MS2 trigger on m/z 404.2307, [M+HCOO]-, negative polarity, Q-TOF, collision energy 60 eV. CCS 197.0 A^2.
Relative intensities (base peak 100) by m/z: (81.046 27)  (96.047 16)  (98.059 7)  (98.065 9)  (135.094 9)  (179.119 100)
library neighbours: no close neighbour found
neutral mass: 359.2321
candidate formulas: C19H29N5O2 (+1.0 ppm), C14H32F3N5S (-1.5 ppm), C13H31F2N5O4 (-5.3 ppm), C16H30F5N3 (-9.7 ppm); 19 CHNOPSFCl formulas within 10 ppm
formula: C19H29N5O2
smiles: CCN1C(=O)CCC(C(=O)NCC2=CCN(C)CC2)C1c1ccnn1C
